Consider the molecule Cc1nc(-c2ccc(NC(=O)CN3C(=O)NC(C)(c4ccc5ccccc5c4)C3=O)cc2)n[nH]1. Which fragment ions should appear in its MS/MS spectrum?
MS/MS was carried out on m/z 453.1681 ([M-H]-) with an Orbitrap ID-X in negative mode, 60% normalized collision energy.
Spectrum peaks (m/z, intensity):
41.9980 78
158.0605 37
170.0479 56
172.0750 11
173.0825 100
181.0527 15
183.0668 47
185.0713 22
199.0618 62
213.0773 62
223.0502 36
230.1037 20
239.0811 14
256.0831 56
